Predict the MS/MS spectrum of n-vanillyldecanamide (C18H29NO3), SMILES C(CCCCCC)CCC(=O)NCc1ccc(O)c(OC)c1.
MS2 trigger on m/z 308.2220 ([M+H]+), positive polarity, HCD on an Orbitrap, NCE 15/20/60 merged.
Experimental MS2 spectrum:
# Ion m/z,rel. int.
94.0409,0.05
122.0358,0.15
137.0595,1.00
155.1429,0.06
184.1698,0.03
308.2231,0.02
